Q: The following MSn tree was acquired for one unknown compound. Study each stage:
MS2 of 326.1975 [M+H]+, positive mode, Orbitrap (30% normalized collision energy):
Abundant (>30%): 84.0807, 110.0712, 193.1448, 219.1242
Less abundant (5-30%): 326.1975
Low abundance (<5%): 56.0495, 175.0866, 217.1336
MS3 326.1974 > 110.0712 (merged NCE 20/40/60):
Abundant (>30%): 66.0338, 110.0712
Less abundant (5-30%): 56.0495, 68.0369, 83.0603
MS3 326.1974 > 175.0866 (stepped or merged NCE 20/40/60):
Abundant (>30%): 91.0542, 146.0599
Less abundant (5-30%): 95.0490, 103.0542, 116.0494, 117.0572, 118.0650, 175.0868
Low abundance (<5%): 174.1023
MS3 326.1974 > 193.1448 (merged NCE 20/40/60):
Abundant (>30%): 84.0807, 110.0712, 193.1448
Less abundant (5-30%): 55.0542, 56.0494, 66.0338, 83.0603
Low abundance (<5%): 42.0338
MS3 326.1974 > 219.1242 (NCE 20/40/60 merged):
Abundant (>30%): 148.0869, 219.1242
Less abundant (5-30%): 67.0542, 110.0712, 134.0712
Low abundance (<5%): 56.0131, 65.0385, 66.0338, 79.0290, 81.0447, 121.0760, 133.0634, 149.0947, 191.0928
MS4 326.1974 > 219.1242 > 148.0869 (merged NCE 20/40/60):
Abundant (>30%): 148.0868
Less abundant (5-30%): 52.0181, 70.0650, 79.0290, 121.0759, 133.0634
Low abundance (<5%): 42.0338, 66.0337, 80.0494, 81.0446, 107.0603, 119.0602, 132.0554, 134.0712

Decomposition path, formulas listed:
C18H24N5O+ -(C13H16N2O)-> C5H8N3+
C18H24N5O+ -(C8H13N3)-> C10H11N2O+
C18H24N5O+ -(C8H7NO)-> C10H17N4+
C18H24N5O+ -(C7H9N)-> C11H15N4O+ -(C3H5NO)-> C8H10N3+
formula	C18H23N5O
smiles	c1(N(C)C2CCN(C(=O)Nc3ccccc3C)CC2)ccncn1
